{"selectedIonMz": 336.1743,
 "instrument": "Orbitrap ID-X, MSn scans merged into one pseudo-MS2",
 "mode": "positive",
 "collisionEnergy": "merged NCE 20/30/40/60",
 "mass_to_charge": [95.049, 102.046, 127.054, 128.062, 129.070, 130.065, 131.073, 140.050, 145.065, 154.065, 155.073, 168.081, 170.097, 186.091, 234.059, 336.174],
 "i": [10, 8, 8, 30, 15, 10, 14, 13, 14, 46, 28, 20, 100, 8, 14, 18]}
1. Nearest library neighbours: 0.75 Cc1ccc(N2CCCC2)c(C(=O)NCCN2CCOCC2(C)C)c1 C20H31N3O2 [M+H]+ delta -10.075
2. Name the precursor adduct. [M+H]+
3. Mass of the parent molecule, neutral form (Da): 335.1667
4. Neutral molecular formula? C17H25N3O2S
5. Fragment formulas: 170.097 C12H12N+; 168.081 C12H10N+; 155.073 C11H9N+; 154.065 C11H8N+; 128.062 C10H8+
6. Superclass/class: Naphthalenes / Naphthalene sulfonic acids and derivatives
7. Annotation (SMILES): CN(C)c1cccc2c(S(=O)(=O)NCCCCCN)cccc12
8. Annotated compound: Dansylcadaverine
